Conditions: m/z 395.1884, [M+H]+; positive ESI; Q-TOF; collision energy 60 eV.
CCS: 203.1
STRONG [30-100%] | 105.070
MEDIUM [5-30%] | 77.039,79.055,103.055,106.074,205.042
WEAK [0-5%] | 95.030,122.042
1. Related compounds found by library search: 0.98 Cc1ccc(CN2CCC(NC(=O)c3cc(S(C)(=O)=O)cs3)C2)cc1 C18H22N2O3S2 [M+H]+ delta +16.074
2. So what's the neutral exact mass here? 394.1805
3. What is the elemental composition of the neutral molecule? C22H23FN4O2
4. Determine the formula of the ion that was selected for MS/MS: C22H24FN4O2+
5. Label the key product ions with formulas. 205.042 C10H6FN2O2+; 105.070 C8H9+
6. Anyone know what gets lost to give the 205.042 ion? C12H18N2
7. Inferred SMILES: Cc1ccccc1CN1CCN(C(=O)c2nn(-c3ccc(F)cc3)cc2O)CC1
